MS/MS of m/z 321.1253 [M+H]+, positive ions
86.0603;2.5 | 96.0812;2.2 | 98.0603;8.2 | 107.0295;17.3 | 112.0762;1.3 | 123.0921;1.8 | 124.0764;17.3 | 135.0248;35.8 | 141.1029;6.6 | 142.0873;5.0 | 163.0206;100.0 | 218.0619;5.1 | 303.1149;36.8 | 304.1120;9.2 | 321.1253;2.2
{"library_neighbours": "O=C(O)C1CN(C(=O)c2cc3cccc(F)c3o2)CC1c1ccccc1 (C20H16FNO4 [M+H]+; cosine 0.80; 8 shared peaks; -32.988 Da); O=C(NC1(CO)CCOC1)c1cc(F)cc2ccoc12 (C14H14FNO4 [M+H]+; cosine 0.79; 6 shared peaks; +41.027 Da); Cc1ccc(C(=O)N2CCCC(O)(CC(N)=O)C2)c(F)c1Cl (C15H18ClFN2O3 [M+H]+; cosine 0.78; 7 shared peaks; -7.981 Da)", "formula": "C16H17FN2O4", "fragments": "303.1149 C16H16FN2O3+; 218.0619 C12H9FNO2+; 163.0206 C9H4FO2+; 142.0873 C7H12NO2+; 141.1029 C7H13N2O+; 135.0248 C8H4FO+; 107.0295 C7H4F+; 98.0603 C5H8NO+", "smiles": "O=C(NCC(O)CN1CCCC1=O)c1ccc(F)c2occc12", "instrument": "Bruker timsTOF Pro 2", "collision_energy": "20/40/60 eV combined", "ccs": "172.8"}
